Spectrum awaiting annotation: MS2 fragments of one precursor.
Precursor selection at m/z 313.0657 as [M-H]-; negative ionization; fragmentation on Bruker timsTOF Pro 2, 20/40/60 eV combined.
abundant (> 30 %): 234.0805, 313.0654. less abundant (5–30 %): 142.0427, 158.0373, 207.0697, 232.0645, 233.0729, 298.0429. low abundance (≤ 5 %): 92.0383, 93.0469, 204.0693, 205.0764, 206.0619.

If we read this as [M-H]-, the neutral should be 313.0657 + 1.0073 = 314.0730 Da.
Formula: C16H14N2O3S, +1.5 ppm, RDBE 11 (one of 66 candidates at 10 ppm).
Product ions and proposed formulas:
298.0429 C15H10N2O3S-, loss of a methyl radical (CH3)
142.0427 C10H6O-, loss of C6H7N2O2S
93.0469 C5H5N2-, loss of C11H8O3S
Putative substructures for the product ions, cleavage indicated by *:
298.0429 *Oc1ccc2cc(S(=O)(=O)Nc3ccncc3)ccc2c1
142.0427 *Oc1ccc2cc(*)ccc2c1
93.0469 *Nc1ccncc1
Assigned: 6-methoxy-N-(pyridin-4-yl)naphthalene-2-sulfonamide / C16H14N2O3S / COc1ccc2cc(S(=O)(=O)Nc3ccncc3)ccc2c1
